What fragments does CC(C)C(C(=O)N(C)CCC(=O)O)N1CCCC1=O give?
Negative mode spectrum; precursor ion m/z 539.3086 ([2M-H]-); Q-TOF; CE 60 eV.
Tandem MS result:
197.1298 100 C10H17N2O2-
102.0580 7 C4H8NO2-
84.0470 6 C4H6NO-
Collision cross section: 228.7
